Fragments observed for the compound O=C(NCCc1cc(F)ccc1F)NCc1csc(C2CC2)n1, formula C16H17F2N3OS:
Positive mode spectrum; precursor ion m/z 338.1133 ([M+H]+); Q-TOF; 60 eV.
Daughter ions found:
strong (>30%): 70.9953 138.0377
medium (5-30%): 68.0498 101.0389 121.0451 140.0333 141.0514
weak (<5%): 70.0657 72.9910 98.0607 123.0138 137.0294
Ion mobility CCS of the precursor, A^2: 171.7
